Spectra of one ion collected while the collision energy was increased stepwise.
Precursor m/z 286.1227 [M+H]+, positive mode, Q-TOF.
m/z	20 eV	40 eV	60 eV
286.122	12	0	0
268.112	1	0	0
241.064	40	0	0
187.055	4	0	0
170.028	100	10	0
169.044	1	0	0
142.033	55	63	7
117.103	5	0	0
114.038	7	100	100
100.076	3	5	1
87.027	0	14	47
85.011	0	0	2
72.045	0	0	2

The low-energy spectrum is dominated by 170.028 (C7H8NO2S+), the high-energy spectrum by 114.038 (C5H8NS+).
Exercise: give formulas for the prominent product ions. 241.064 C10H13N2O3S+, 170.028 C7H8NO2S+, 142.033 C6H8NOS+, 114.038 C5H8NS+. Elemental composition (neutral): C12H19N3O3S. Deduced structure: C(CNC(=O)Cn1c(C)c(C)sc1=O)C(=O)N(C)C. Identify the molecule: 3-[2-(4,5-dimethyl-2-oxo-2,3-dihydro-1,3-thiazol-3-yl)acetamido]-N,N-dimethylpropanamide.
